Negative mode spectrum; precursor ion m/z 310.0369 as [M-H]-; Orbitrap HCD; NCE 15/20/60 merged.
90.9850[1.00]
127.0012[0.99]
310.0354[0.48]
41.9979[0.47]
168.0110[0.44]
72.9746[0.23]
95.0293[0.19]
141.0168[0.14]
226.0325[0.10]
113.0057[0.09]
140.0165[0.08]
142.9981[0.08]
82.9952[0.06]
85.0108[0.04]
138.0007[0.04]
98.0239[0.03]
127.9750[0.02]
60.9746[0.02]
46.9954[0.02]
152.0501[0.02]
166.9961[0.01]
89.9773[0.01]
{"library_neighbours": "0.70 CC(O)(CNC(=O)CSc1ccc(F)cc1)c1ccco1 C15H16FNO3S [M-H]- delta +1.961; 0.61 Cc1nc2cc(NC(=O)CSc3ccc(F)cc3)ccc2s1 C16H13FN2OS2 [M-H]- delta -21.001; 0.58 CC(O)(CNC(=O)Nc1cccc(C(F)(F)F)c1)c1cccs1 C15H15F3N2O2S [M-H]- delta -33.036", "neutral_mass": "311.0450", "candidate_formulas": "C10H15Cl2N3O4 (+0.7 ppm), C9H7ClFN9O (-1.4 ppm), C14H14FNO2S2 (-2.6 ppm), C10H11F2NO8 (-3.5 ppm); 33 CHNOPSFCl formulas within 5 ppm", "formula": "C14H14FNO2S2", "fragments": "168.0110 C7H6NO2S-; 127.0012 C6H4FS-; 41.9979 CNO-", "rdbe": "8", "smiles": "O=C(CSc1ccc(F)cc1)NCC(O)c1ccsc1"}
